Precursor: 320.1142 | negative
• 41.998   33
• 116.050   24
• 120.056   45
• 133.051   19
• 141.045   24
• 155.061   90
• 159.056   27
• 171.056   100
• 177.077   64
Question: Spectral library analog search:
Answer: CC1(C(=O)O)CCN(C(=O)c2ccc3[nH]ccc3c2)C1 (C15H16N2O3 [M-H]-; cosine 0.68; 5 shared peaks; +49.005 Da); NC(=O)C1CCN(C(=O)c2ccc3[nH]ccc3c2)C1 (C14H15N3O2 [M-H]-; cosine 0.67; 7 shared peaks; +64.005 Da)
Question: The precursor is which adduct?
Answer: [M-H]-
Question: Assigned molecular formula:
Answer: C17H15N5O2
Question: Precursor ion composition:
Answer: C17H14N5O2-
Question: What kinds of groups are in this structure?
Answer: amide, benzene ring, indole
Question: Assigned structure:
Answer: Cn1cccc1-c1noc(CNC(=O)c2ccc3[nH]ccc3c2)n1
Question: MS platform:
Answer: Orbitrap ID-X
Question: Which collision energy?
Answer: NCE 45
